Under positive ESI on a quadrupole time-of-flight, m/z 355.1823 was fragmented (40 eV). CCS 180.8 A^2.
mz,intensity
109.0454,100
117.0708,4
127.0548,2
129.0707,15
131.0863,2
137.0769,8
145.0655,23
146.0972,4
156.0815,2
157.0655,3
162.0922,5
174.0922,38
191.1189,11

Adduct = [M+H]+
Neutral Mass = 354.1744
Diagnostic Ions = 109.0454 = fluorobenzyl
Formula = C21H23FN2O2
Rdbe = 11
Smiles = CC(Cc1cccc(F)c1)C(=O)N1CC(C(N)=O)C(c2ccccc2)C1
Name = rac-(3R,4S)-1-[3-(3-fluorophenyl)-2-methylpropanoyl]-4-phenylpyrrolidine-3-carboxamide
